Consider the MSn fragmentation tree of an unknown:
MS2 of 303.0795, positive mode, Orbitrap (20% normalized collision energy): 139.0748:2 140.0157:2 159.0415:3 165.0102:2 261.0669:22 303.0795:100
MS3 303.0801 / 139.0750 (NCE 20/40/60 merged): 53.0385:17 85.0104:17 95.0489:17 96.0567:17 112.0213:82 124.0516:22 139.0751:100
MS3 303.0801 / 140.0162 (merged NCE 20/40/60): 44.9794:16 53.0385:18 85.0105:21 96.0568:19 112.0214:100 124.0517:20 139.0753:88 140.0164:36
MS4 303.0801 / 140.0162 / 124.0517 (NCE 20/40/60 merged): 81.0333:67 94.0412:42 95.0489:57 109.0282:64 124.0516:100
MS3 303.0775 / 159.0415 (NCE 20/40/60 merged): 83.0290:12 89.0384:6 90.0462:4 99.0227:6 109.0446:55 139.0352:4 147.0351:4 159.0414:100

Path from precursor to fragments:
C15H15N2O3S+, minus C7H4N2OS gives C8H11O2+
adduct: [M+H]+
formula: C15H14N2O3S
smiles: c1cocc1-c1csc(Nc2ccc(OC)cc2OC)n1
